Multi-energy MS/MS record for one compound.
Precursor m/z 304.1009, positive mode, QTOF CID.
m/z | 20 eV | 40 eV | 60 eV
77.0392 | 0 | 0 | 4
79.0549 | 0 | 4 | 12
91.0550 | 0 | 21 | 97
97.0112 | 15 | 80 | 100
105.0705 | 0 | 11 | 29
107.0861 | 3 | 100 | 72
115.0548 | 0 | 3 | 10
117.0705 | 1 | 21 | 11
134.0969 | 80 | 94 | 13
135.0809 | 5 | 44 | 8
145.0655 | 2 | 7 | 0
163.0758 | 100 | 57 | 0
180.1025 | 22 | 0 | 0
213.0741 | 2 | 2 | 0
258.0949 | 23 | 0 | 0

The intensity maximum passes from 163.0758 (C10H11O2+) at low energy to 97.0112 (C5H5S+) at high energy.
Adduct	[M+H]+
Fragments	258.0949 C15H16NOS+; 180.1025 C10H14NO2+; 163.0758 C10H11O2+; 135.0809 C9H11O+; 134.0969 C9H12N+; 117.0705 C9H9+; 115.0548 C9H7+; 107.0861 C8H11+
Formula	C16H17NO3S
Smiles	Cc1cc(C)cc(C(NC(=O)Cc2ccsc2)C(=O)O)c1
Name	2-(3,5-dimethylphenyl)-2-[2-(thiophen-3-yl)acetamido]acetic acid
